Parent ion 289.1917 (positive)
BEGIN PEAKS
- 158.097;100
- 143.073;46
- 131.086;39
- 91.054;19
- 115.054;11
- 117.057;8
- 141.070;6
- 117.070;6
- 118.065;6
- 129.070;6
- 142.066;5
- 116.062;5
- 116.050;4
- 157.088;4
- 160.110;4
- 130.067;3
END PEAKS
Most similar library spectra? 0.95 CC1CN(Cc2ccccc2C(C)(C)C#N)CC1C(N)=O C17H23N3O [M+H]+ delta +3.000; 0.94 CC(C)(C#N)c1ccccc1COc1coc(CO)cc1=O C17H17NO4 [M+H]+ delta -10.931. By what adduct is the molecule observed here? [M+H]+. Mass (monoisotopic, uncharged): 288.1838. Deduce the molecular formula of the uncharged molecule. C17H24N2O2. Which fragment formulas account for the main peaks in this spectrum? 158.097 C11H12N+; 143.073 C10H9N+; 131.086 C10H11+; 115.054 C9H7+; 91.054 C7H7+. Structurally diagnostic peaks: 91.054 = benzyl/tropylium. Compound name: 2-(2-{[(2S,4R)-2-(hydroxymethyl)-4-methoxypyrrolidin-1-yl]methyl}phenyl)-2-methylpropanenitrile. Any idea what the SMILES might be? C1C(OC)CN(Cc2ccccc2C(C)(C)C#N)C1CO. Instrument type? Bruker timsTOF Pro 2. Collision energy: 40 eV. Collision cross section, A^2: 165.3.
